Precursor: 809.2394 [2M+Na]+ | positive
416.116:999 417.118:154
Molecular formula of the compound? C19H23NO6S. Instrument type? Bruker timsTOF Pro 2. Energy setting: 40 eV. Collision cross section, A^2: 268.9.
